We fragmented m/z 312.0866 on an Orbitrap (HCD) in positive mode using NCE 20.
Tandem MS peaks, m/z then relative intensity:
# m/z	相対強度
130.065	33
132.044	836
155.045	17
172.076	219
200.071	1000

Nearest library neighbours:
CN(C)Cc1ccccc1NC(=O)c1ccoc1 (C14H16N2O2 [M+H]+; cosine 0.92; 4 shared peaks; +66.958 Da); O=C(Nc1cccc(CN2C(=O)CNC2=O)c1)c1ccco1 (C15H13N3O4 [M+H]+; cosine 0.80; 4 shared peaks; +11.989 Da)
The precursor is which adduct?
[M+H]+
What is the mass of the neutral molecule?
311.0794
What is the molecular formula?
C17H13NO5
Annotate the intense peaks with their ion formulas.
200.071 C12H10NO2+, 172.076 C11H10NO+, 132.044 C8H6NO+
Functional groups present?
ester; amide; benzene ring; furan
Annotated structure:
O=C(Nc1ccccc1COC(=O)c1ccco1)c1ccco1
